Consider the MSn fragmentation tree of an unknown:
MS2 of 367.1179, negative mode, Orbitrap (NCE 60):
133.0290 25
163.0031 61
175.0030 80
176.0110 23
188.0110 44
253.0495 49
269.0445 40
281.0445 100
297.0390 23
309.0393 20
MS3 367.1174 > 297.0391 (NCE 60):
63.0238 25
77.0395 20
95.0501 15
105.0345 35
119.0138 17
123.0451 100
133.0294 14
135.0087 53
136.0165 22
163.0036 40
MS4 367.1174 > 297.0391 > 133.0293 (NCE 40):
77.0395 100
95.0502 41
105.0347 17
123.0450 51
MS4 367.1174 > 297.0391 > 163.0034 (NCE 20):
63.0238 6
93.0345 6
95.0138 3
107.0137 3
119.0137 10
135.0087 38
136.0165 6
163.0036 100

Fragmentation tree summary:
C21H19O6- -(C5H10)-> C16H9O6- -(C8H6O2)-> C8H3O4-
{"adduct": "[M-H]-", "formula": "C21H20O6", "np_class": "Shikimates and Phenylpropanoids / Flavonoids", "smiles": "COc1ccc(-c2oc3c(CC=C(C)C)c(O)cc(O)c3c(=O)c2O)cc1", "name": "Icaritin", "main_family": "Berberidaceae"}
